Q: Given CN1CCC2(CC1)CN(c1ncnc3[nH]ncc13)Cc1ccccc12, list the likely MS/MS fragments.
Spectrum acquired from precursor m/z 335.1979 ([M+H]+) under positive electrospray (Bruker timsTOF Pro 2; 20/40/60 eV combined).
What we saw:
strong (>30%): 335.198
medium (5-30%): 304.156 276.125 148.063 141.071 129.071
weak (<5%): 333.183 260.094 169.102 154.078 128.063 119.036 115.055
CCS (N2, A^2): 183.0
